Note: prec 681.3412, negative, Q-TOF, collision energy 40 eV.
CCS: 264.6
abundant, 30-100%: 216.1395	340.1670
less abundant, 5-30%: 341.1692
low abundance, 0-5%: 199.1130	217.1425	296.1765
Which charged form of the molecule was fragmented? [2M-H]-
Q: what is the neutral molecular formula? C19H23N3O3
Putative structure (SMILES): n1c(NC(=O)CC2CCC(C)(C)c3ccccc32)ccn1CC(=O)O
